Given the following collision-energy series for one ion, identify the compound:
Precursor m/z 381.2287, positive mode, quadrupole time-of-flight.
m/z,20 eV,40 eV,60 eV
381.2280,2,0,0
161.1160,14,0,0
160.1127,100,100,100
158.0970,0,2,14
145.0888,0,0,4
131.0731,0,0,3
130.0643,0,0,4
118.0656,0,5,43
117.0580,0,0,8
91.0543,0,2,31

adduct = [M+H]+
formula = C22H28N4O2
smiles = C1CCCN1c1ccccc1CN(C)C(=O)c1cc(N2CCOCC2)ccn1
